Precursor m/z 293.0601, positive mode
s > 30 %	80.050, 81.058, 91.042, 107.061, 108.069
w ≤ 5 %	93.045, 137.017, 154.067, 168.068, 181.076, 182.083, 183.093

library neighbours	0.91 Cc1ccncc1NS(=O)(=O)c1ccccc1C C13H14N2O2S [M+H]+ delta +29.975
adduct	[M+H]+
neutral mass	292.0518
candidate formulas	C13H12N2O4S (+3.6 ppm), C12H14ClFO5 (+4.9 ppm), C13H15ClF2OS (+9.6 ppm), C9H16Cl2F2N2O2 (-9.8 ppm); 64 CHNOPSFCl formulas within 10 ppm
formula	C13H12N2O4S
fragments	108.069 C6H8N2+; 107.061 C6H7N2+; 91.042 C6H5N+; 80.050 C5H6N+
smiles	Cc1cccnc1NS(=O)(=O)c1cccc(C(=O)O)c1
name	3-[(3-methylpyridin-2-yl)sulfamoyl]benzoic acid
instrument	Bruker timsTOF Pro 2
collision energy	60 eV
ccs	161.9
